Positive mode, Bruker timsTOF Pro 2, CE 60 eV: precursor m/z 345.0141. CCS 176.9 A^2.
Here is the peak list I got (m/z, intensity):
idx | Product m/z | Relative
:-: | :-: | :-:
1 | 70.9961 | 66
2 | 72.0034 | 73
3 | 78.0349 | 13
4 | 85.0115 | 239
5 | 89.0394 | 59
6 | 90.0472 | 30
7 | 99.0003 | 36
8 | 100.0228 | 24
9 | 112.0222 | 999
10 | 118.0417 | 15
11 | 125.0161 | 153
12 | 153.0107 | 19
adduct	[M+H]+
neutral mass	344.0056
formula	C13H13ClN2O3S2
precursor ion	C13H14ClN2O3S2+
groups	sulfonamide, benzene ring, thiazole, aryl chloride
smiles	Cc1cnc(CNS(=O)(=O)c2cc(Cl)cc3c2OCC3)s1
